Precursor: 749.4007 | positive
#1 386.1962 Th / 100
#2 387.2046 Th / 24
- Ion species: [2M+Na]+
- Which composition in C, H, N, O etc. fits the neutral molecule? C21H25N5O
- Instrument: Bruker timsTOF Pro 2
- Which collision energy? 40 eV
- CCS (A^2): 277.4
